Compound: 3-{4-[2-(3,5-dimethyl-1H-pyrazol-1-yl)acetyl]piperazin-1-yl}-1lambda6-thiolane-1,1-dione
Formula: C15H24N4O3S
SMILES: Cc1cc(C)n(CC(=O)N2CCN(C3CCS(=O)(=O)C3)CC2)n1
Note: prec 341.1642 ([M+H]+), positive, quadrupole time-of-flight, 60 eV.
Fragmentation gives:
68.0506  0.056 = C4H6N+
79.0552  0.080 = C6H7+
80.0505  0.040 = C5H6N+
82.0661  0.097 = C5H8N+
83.0611  0.027 = C4H7N2+
84.0690  0.029 = C4H8N2+
98.0843  0.029 = C5H10N2+
109.0765  1.000 = C6H9N2+
137.0713  0.025 = C7H9N2O+
Collision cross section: 170.5
